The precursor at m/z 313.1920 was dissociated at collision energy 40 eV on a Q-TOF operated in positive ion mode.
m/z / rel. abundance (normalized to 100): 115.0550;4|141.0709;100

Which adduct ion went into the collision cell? [M+H]+
Neutral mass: 312.1838
What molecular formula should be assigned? C19H24N2O2
Annotated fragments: 141.0709 C11H9+
Annotated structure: CC(NC(=O)N(C)Cc1ccc2ccccc2c1)C1CCCO1
What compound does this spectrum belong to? 1-methyl-1-[(naphthalen-2-yl)methyl]-3-[1-(oxolan-2-yl)ethyl]urea
